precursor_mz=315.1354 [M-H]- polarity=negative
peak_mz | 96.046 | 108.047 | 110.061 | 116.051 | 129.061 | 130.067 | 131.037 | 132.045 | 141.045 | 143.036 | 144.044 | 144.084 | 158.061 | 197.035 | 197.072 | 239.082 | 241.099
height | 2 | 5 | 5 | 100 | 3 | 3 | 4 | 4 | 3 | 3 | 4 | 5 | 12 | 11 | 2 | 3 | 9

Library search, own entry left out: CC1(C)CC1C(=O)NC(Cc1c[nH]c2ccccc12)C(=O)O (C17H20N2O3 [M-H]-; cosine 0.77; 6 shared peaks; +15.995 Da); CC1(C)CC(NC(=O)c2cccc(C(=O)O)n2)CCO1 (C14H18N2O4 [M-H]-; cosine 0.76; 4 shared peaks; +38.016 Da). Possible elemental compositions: C17H20N2O4 (+1.2 ppm), C11H26Cl2N4O2 (-1.9 ppm), C15H25FN2S2 (-5.2 ppm); 46 CHNOPSFCl formulas within 10 ppm. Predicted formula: C17H20N2O4. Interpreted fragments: 241.099 C14H13N2O2-; 197.035 C11H5N2O2-; 158.061 C10H8NO-; 116.051 C8H6N-; 110.061 C6H8NO-. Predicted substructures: carboxylic acid, amide, alcohol, benzene ring, indole, piperidine. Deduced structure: CCn1cc(C(=O)N2CCCC(O)(C(=O)O)C2)c2ccccc21. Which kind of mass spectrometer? Bruker timsTOF Pro 2. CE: 60 eV. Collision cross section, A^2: 175.6.
